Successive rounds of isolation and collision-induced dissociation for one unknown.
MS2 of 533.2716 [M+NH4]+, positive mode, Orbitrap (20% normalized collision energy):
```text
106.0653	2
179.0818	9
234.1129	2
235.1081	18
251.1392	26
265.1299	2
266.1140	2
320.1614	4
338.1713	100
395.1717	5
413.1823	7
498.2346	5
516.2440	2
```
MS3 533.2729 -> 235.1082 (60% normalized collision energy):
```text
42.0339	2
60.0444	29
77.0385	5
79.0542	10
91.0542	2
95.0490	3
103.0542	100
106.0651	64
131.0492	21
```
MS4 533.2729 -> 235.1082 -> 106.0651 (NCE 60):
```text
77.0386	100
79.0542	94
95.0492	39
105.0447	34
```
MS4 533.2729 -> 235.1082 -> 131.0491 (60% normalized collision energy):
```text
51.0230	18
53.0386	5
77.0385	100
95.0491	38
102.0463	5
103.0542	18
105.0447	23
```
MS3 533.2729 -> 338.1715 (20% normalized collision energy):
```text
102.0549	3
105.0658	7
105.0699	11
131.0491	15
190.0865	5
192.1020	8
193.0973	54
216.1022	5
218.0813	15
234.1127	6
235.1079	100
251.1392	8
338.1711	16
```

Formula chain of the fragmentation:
C25H37N6O7+ -(C13H22N4O4)-> C12H15N2O3+ -(C5H7NO3)-> C7H8N+
C25H37N6O7+ -(C13H22N4O4)-> C12H15N2O3+ -(C3H8N2O2)-> C9H7O+
C25H37N6O7+ -(C9H13N3O2)-> C16H24N3O5+
1. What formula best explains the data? C25H33N5O7
2. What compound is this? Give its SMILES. CCC(NC(=O)CC(NC(=O)C(CO)NC(=O)C(CC)NC(=O)c1ccc[nH]1)c1ccccc1)C(=O)O
3. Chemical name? Asterinin D
